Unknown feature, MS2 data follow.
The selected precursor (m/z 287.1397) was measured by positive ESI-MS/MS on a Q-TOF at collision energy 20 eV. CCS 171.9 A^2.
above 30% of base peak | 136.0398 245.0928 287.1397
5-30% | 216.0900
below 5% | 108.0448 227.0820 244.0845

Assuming [M+H-H2O]+, what neutral mass results? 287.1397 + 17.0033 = 304.1430 Da.
Of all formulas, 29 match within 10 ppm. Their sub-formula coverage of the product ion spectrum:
C8H22ClFN6O3 +1.3 ppm, 57%
C16H20N2O4 +2.2 ppm, 100%
C14H22F2N2OS +3.0 ppm, 59%
C10H21N6O3P +5.6 ppm, 43%
The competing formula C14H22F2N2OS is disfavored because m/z 136.0398, explained by C16H20N2O4 as C7H6NO2+, is not a subformula ion of it.
C16H20N2O4 was retained as the molecular formula: +2.2 ppm, RDBE 8, best fragment agreement.
Which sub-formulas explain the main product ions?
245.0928 C13H13N2O3+, loss of C3H6
244.0845 C13H12N2O3+, loss of C3H7
216.0900 C12H12N2O2+, loss of C4H7O
136.0398 C7H6NO2+, loss of C9H13NO
Cleavage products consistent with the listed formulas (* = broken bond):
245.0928 *C(C)(C=C)C(=O)Nc1ccc2c(c1)OCC(=O)N2
244.0845 *C(C)(C=C)C(=O)Nc1ccc2c(c1)OCC(=O)N2
The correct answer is 2-(2-methoxyethyl)-2-methyl-N-(3-oxo-3,4-dihydro-2H-1,4-benzoxazin-7-yl)but-3-enamide, C16H20N2O4, SMILES C=CC(C)(CCOC)C(=O)Nc1ccc2c(c1)OCC(=O)N2.
